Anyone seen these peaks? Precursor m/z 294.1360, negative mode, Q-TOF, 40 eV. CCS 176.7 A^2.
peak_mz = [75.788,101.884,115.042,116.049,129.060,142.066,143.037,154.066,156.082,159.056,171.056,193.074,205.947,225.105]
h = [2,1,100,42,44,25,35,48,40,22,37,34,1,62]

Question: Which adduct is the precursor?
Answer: [M-H]-
Question: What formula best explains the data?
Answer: C16H17N5O
Question: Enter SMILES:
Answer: n1nccn1CC1CCCN1C(=O)c1cccc2[nH]ccc12
